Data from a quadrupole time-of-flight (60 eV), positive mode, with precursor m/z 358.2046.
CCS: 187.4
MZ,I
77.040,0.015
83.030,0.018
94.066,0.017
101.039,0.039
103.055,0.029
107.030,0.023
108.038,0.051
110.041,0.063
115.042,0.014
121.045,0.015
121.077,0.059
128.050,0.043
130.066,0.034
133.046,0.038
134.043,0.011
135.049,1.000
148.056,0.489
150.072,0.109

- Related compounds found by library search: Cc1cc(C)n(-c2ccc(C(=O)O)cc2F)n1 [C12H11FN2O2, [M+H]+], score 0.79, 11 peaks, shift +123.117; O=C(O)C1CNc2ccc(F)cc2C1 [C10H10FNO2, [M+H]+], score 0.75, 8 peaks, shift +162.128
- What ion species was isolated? [M+H]+
- Possible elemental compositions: C18H31NO4S (-0.2 ppm), C19H24FN5O (+2.3 ppm), C19H27N5S (-3.9 ppm), C16H34ClFNO2P (-7.4 ppm); 38 CHNOPSFCl formulas within 10 ppm
- Give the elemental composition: C19H24FN5O
- State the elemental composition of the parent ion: C19H25FN5O+
- Top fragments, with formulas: 150.072 C9H9FN+; 148.056 C9H7FN+; 135.049 C8H6FN+
- Which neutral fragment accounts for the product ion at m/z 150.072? C10H16N4O
- Double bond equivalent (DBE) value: 10
- Proposed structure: CN1C(=O)CC(CNC(c2cncc(F)c2)C2CC2)C1c1cnn(C)c1
